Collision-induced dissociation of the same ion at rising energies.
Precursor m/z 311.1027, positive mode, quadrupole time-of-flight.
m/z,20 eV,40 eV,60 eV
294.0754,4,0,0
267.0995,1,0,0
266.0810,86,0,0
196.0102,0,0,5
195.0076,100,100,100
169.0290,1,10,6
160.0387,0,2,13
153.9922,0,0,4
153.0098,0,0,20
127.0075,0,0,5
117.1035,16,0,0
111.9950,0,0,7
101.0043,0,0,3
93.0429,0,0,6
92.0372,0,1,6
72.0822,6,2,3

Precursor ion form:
[M+H]+
Product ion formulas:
266.0810 C11H13ClN5O+, 195.0076 C7H4ClN4O+, 117.1035 C5H13N2O+
Anyone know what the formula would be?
C12H15ClN6O2
Identify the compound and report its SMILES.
c1cc(Cl)cc2nc(NC(=O)NC(C(N)=O)C(C)C)nn12
